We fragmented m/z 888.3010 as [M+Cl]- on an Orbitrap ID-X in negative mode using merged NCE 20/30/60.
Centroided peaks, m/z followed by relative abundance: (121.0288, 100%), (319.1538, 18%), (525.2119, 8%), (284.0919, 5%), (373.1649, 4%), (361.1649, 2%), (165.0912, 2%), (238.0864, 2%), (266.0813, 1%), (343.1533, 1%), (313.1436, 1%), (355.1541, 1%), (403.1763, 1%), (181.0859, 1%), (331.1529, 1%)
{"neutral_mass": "853.3310", "precursor_ion": "C47H51ClNO14-", "formula": "C47H51NO14", "rdbe": "23", "smiles": "c1ccccc1C(NC(=O)c1ccccc1)C(O)C(=O)OC1CC2(O)C(OC(=O)c3ccccc3)C3C4(OC(C)=O)COC4CC(O)C3(C)C(=O)C(OC(C)=O)C(=C1C)C2(C)C", "reported_from": "Taxus cuspidata, Taxus baccata, Taxus brevifolia, Taxus wallichiana and 6 more"}
